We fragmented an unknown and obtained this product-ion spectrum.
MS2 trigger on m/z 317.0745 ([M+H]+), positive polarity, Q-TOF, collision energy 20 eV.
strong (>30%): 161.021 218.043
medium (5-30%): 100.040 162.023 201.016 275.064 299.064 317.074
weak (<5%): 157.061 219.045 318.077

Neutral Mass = 316.0664
Precursor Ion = C11H17N4O3S2+
Fragments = 299.064 C11H15N4O2S2+, 218.043 C7H12N3OS2+, 161.021 C5H9N2S2+
Neutral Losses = H2O (water) to 299.064
Formula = C11H16N4O3S2
Rdbe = 6
Groups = amide, thioether, thiazole
Smiles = CSc1sc(NC(=O)CNC(=O)CNC(C)=O)nc1C
Name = 2-acetamido-N-({[4-methyl-5-(methylsulfanyl)-1,3-thiazol-2-yl]carbamoyl}methyl)acetamide
